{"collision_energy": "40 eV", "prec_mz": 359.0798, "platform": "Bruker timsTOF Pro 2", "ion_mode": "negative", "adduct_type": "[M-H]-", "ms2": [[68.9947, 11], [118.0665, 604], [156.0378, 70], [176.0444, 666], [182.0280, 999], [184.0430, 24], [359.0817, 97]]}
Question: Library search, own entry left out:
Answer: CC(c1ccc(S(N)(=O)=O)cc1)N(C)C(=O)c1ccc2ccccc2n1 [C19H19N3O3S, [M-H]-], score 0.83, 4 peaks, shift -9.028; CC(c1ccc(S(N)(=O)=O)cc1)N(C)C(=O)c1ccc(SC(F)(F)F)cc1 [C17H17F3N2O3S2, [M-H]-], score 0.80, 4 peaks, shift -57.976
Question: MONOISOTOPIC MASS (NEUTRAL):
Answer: 360.0868
Question: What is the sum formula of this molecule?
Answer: C14H15F3N4O2S
Question: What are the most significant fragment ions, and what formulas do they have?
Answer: 182.0280 C8H8NO2S-; 176.0444 C6H5F3N3-; 156.0378 C6H4F2N3-
Question: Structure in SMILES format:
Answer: CC(c1ccc(S(N)(=O)=O)cc1)N(C)c1nccc(C(F)(F)F)n1
